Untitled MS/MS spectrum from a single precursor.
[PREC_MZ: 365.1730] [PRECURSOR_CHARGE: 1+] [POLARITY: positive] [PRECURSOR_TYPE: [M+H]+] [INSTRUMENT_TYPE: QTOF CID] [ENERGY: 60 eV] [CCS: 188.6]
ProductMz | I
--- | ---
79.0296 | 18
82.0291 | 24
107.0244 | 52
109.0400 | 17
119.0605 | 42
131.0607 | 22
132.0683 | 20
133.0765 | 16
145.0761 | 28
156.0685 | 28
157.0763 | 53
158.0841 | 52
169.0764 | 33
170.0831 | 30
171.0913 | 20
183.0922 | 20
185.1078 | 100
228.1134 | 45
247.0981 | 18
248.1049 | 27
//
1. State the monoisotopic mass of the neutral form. 364.1648
2. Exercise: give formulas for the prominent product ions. 185.1078 C12H13N2+, 158.0841 C10H10N2+, 157.0763 C10H9N2+, 119.0605 C7H7N2+, 107.0244 C5H3N2O+
3. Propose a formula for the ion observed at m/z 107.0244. C5H3N2O+
4. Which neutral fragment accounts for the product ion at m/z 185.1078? C7H8N4O2
5. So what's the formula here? C19H20N6O2
6. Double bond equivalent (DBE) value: 13
7. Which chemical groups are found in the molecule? aniline nitrogen, nitrile, benzene ring, piperidine, imidazole, pyrimidine
8. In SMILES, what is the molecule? Cn1c(N2CCC(c3nc4ccccc4[nH]3)CC2)c(C#N)c(=O)n(C)c1=O
